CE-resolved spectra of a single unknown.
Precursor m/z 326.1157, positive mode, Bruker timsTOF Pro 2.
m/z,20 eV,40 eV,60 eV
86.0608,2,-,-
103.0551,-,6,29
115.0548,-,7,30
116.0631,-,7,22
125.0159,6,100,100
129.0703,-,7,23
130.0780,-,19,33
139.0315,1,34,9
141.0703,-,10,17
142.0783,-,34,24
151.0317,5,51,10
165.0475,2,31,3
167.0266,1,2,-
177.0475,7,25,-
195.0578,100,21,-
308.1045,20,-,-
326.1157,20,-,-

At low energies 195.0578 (C11H12ClO+) dominates the spectrum; 125.0159 (C7H6Cl+) does so at high energies.
1. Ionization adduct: [M+H]+
2. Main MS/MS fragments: 308.1045 C16H19ClNO3+; 195.0578 C11H12ClO+; 177.0475 C11H10Cl+; 165.0475 C10H10Cl+; 151.0317 C9H8Cl+; 142.0783 C11H10+; 141.0703 C11H9+; 139.0315 C8H8Cl+
3. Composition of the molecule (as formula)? C16H20ClNO4
4. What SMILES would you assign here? CC(CNC(=O)C1(c2ccccc2Cl)CCOCC1)C(=O)O
